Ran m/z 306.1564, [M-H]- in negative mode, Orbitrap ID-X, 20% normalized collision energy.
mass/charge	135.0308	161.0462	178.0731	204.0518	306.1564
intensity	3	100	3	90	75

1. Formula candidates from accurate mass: C14H29NO2S2 (-1.0 ppm), C12H23F2N5S (-1.8 ppm), C13H25NO7 (+1.9 ppm), C14H21N5O3 (-2.5 ppm), C14H24ClF2N3 (+3.2 ppm); 7 CHNOPSFCl formulas within 5 ppm
2. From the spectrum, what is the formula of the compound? C14H21N5O3
3. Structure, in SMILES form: CC(C)CC(C)OC(=O)NC(C)c1nnc2c(=O)[nH]ccn12
